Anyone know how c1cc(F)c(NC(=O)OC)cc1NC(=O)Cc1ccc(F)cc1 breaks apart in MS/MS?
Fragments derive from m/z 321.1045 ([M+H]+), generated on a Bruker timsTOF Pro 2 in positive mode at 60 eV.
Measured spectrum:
s (> 30 %): [109.0452]
m (5–30 %): [83.0294, 98.0404, 110.0429, 111.0483, 125.0515, 153.0462]
w (≤ 5 %): [105.0452]
